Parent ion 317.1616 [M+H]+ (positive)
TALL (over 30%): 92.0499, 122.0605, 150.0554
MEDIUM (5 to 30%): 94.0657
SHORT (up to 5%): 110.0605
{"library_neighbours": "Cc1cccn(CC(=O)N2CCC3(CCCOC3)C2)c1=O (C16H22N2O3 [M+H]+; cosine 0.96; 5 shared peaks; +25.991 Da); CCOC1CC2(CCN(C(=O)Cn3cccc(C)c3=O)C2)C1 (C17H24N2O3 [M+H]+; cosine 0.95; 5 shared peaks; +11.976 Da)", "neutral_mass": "316.1535", "candidate_formulas": "C9H20N10OS (+0.3 ppm), C16H20N4O3 (+2.5 ppm), C14H22F2N4S (+3.2 ppm), C14H17FN8 (-5.4 ppm), C13H21F5N2O (-9.7 ppm); 36 CHNOPSFCl formulas within 10 ppm", "formula": "C16H20N4O3", "fragments": "150.0554 C8H8NO2+; 122.0605 C7H8NO+; 92.0499 C6H6N+", "smiles": "Cc1cccn(CC(=O)NC2CCOC2c2ccnn2C)c1=O", "name": "N-[(2S,3S)-2-(1-methyl-1H-pyrazol-5-yl)oxolan-3-yl]-2-(3-methyl-2-oxo-1,2-dihydropyridin-1-yl)acetamide", "instrument": "Bruker timsTOF Pro 2", "collision_energy": "40 eV", "ccs": "171.6"}
